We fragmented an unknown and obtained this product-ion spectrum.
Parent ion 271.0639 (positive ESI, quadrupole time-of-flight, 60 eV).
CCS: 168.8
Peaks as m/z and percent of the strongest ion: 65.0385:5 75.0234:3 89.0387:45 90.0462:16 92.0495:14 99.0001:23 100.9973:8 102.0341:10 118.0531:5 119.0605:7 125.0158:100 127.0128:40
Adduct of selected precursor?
[M+H]+
Formula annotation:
C15H11ClN2O
Which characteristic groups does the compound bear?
amide; nitrile; benzene ring; aryl chloride
Annotated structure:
c1cc(Cl)ccc1CC(=O)Nc1ccc(C#N)cc1
